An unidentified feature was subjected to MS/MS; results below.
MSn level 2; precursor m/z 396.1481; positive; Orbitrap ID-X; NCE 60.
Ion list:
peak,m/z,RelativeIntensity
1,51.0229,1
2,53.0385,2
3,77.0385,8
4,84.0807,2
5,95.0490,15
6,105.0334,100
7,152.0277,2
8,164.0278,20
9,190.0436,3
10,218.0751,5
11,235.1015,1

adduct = [M+H]+
formula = C20H21N5O2S
groups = amide, aniline nitrogen, benzene ring, pyridine, piperidine, thiazole
smiles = c1cccc(C(=O)NCC(=O)NC2CCN(c3nc4cccnc4s3)CC2)c1
